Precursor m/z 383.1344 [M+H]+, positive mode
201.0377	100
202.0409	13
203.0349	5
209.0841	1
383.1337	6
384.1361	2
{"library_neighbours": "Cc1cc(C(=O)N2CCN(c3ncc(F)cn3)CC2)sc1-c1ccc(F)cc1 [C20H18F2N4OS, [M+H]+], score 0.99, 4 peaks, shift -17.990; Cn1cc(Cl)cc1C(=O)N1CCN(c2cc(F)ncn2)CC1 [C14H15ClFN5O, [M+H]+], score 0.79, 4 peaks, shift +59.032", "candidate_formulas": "C21H25Cl2FO (+1.2 ppm), C18H22O9 (+1.9 ppm), C20H19FN4OS (+2.0 ppm), C15H22N6O2S2 (+6.7 ppm), C17H23FN4OS2 (-6.8 ppm); 136 CHNOPSFCl formulas within 10 ppm", "formula": "C20H19FN4OS", "smiles": "Cc1cc(C(=O)N2CCN(c3ncc(F)cn3)CC2)sc1-c1ccccc1", "instrument": "Bruker timsTOF Pro 2", "collision_energy": "20 eV", "ccs": "195.6"}
